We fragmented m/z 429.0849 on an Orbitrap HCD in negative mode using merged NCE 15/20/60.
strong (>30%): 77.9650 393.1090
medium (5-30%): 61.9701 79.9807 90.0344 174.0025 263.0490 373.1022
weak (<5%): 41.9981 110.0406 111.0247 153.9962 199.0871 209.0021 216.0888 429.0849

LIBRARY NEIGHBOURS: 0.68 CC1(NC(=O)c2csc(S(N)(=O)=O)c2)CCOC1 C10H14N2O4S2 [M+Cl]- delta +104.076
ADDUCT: [M+Cl]-
CANDIDATE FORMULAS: C13H22N4O8S (-0.9 ppm), C19H20F2N2O3S (-2.0 ppm), C14H23FN4O4S2 (+2.6 ppm), C20H24FO3PS (-3.3 ppm); 94 CHNOPSFCl formulas within 5 ppm
FORMULA: C19H20F2N2O3S
FRAGMENTS: 393.1090 C19H19F2N2O3S-, 263.0490 C12H11N2O3S-, 90.0344 C6H4N-, 79.9807 H2NO2S-, 77.9650 NO2S-
NEUTRAL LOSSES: ClH (hydrogen chloride) to 393.1090
DIAGNOSTIC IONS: 41.9981 = cyanate
SMILES: NS(=O)(=O)c1cc(C(=O)N2CCCCC2Cc2ccc(F)cc2)ccc1F
